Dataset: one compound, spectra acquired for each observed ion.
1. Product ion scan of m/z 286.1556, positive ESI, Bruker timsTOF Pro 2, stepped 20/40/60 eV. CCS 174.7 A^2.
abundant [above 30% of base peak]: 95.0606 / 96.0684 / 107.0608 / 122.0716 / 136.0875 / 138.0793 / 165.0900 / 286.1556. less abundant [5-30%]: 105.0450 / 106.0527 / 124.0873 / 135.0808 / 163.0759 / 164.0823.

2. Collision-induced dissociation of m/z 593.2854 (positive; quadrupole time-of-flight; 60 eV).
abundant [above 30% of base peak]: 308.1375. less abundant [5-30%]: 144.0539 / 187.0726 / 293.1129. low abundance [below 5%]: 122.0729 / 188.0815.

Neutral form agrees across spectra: 285.1483 from 286.1556 as [M+H]+; 285.1481 from 593.2854 as [2M+Na]+.
Empirical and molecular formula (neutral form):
C16H19N3O2
Which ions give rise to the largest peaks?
from the [M+H]+ precursor, 165.0900 C10H13O2+, 136.0875 C7H10N3+, 122.0716 C6H8N3+, 107.0608 C6H7N2+, 95.0606 C5H7N2+
Translate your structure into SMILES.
Cc1cccc(C)c1OCC(=O)N1CCc2[nH]ncc2C1
Name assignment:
2-(2,6-dimethylphenoxy)-1-{1H,4H,5H,6H,7H-pyrazolo[4,3-c]pyridin-5-yl}ethan-1-one
